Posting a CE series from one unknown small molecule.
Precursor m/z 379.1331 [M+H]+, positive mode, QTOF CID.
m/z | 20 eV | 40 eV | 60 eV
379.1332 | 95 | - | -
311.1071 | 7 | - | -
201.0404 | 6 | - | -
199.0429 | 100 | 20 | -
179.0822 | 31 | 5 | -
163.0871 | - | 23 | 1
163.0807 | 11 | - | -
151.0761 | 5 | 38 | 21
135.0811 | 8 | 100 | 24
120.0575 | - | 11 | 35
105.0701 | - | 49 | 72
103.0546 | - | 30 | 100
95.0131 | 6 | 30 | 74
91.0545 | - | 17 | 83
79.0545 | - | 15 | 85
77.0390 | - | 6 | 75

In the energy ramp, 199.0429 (C9H11O3S+) starts as the base peak and 103.0546 (C8H7+) ends as it.
{"fragments": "199.0429 C9H11O3S+, 179.0822 C9H11N2O2+, 163.0871 C9H11N2O+, 151.0761 C9H11O2+, 135.0811 C9H11O+, 120.0575 C8H8O+, 105.0701 C8H9+, 103.0546 C8H7+", "formula": "C18H22N2O5S", "name": "1-(3-ethyl-4-methoxybenzenesulfonyl)-4-(furan-2-carbonyl)piperazine", "smiles": "CCc1cc(S(=O)(=O)N2CCN(C(=O)c3ccco3)CC2)ccc1OC"}
